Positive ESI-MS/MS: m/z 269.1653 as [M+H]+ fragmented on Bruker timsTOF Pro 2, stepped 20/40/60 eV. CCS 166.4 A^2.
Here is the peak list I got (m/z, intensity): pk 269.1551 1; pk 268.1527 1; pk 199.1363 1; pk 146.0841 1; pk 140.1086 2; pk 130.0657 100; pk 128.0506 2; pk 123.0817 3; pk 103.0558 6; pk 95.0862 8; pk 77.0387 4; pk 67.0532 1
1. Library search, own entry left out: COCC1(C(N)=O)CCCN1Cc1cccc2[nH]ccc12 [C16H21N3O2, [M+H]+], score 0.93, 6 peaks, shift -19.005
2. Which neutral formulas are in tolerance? C17H20N2O (+1.7 ppm), C14H21FN2O2 (-2.5 ppm), C16H25ClO (-5.1 ppm), C10H17FN8 (+7.5 ppm), C12H26FO3P (-8.7 ppm); 14 CHNOPSFCl formulas within 10 ppm
3. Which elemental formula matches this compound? C17H20N2O
4. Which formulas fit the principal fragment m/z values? 130.0657 C9H8N+, 103.0558 C8H7+, 95.0862 C7H11+
5. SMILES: c1cccc2cc(CNC(=O)C3CC4CCC3C4)[nH]c12
6. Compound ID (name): N-[(1H-indol-2-yl)methyl]bicyclo[2.2.1]heptane-2-carboxamide
